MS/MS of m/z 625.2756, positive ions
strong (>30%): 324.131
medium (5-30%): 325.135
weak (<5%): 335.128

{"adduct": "[2M+Na]+", "formula": "C16H19N3O3", "instrument": "Bruker timsTOF Pro 2", "collision_energy": "60 eV", "ccs": "232.3"}
